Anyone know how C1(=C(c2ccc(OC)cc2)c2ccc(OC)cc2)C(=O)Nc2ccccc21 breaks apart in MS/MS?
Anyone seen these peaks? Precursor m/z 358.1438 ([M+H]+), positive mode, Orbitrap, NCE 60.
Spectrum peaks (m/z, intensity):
152.0623 3
165.0703 2
179.0733 11
180.0573 6
192.0811 3 C14H10N+
195.0808 47 C14H11O+
207.0684 100 C14H9NO+
219.0685 30 C15H9NO+
222.0920 34 C15H12NO+
235.0635 47 C15H9NO2+
249.0793 3 C16H11NO2+
250.0869 32 C16H12NO2+
